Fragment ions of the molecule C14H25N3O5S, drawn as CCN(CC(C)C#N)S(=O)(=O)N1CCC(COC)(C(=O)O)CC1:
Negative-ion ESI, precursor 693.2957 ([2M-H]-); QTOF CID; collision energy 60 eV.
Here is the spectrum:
tall (>30%): 123.024 [C2H7N2O2S-], 203.086 [C8H15N2O2S-]
medium (5-30%): 108.013 [C2H6NO2S-], 172.098 [C8H14NO3-], 346.144 [C14H24N3O5S-]
